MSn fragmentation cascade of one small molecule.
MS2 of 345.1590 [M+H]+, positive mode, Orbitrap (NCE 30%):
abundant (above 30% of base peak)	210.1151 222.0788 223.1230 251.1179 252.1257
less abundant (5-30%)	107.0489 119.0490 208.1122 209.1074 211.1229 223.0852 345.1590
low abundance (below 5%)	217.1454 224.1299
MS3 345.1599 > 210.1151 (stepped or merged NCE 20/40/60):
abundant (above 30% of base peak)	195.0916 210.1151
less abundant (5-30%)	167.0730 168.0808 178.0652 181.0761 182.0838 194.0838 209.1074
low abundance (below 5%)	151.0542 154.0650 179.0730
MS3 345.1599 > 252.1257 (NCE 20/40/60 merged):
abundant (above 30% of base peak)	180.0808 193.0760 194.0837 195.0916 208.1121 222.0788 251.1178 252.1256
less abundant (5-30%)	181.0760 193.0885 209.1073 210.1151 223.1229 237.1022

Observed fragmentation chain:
C22H21N2O2+ -(C8H7O2)-> C14H14N2+
C22H21N2O2+ -(C6H5O)-> C16H16N2O+
{"formula": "C22H20N2O2", "smiles": "C(Oc1ccccc1)C(=O)Nc1ccc2c(c1)c1ccccc1n2CC"}
